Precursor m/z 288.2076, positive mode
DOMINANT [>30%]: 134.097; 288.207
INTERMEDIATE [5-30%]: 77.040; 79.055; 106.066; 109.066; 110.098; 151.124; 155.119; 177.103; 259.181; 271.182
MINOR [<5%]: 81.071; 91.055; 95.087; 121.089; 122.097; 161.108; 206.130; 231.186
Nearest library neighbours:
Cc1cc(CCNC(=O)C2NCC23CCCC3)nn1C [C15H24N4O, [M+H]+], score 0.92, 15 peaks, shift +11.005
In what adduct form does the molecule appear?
[M+H]+
Which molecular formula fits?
C17H25N3O
Proposed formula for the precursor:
C17H26N3O+
Fragment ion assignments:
259.181 C16H23N2O+; 177.103 C10H13N2O+; 151.124 C9H15N2+; 134.097 C9H12N+; 110.098 C7H12N+
Molecular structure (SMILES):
Cc1cnc(CCNC(=O)C2NCC23CCCC3)c(C)c1
Instrument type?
Bruker timsTOF Pro 2
Collision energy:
stepped 20/40/60 eV
CCS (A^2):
171.3
